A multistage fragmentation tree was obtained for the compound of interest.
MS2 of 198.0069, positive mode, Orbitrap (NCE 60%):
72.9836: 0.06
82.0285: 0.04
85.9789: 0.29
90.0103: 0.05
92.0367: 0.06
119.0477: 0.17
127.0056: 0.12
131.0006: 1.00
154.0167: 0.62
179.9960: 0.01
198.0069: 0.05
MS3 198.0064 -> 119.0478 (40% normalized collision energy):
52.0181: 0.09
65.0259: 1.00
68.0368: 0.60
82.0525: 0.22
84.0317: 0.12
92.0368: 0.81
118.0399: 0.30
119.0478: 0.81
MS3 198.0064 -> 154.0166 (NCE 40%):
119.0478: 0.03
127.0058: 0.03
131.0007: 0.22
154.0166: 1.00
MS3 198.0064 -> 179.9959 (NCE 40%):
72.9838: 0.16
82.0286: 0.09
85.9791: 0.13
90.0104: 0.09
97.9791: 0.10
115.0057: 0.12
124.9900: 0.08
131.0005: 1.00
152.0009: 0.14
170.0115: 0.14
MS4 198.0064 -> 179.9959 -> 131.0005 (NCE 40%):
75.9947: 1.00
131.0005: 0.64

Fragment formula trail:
C7H5ClN3O2+ -(CClO2)-> C6H5N3+
C7H5ClN3O2+ -(CO2)-> C6H5ClN3+
C7H5ClN3O2+ -(H2O)-> C7H3ClN3O+
1. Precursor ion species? [M+H]+
2. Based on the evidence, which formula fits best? C7H4ClN3O2
3. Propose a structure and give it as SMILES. O=C(O)c1cnc2ncc(Cl)cn12
